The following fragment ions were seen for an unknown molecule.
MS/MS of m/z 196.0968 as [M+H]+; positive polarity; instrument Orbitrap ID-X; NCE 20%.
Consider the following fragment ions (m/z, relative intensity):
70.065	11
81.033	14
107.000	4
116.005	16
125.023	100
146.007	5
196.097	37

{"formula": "C10H13NO3", "groups": "carboxylic acid, tertiary amine, pyrrolidine, furan", "smiles": "O=C(O)c1ccc(CN2CCCC2)o1"}
